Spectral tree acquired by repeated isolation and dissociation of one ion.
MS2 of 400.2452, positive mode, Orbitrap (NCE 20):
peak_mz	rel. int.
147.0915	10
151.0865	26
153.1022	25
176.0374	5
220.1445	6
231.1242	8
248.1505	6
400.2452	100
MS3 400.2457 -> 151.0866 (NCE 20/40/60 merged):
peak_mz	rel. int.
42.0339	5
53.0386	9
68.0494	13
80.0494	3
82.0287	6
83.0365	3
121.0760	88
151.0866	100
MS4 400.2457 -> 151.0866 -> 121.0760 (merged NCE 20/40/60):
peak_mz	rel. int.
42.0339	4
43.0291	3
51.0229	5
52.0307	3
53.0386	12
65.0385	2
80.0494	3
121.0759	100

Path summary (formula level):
C20H30N7O2+ -(C12H19N5O)-> C8H11N2O+ -(CH2O)-> C7H9N2+
Anyone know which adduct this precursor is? [M+H]+. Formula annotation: C20H29N7O2. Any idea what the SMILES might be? CNC(=O)c1nc(C)c(C)c(N2CCC(NCc3nn(C)c4c3COCC4)C2)n1.
